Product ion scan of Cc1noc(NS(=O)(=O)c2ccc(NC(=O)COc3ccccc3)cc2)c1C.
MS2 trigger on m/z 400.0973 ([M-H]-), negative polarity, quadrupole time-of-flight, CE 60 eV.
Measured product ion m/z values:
211.020 6
170.017 22
168.082 29
167.074 4
132.046 13 C8H6NO-
131.038 3 C8H5NO-
117.046 4
107.038 18
104.051 3 C7H6N-
93.035 100 C6H5O-
92.051 2 C6H6N-
77.966 4 NO2S-
